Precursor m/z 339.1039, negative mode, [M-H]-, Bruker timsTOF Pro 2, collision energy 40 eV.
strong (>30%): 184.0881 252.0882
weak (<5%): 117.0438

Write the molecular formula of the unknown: C16H16N6OS. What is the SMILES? c1(C(=O)Nc2nnc(CC)s2)nc(C2CC2)n(-c2ccccc2)n1.
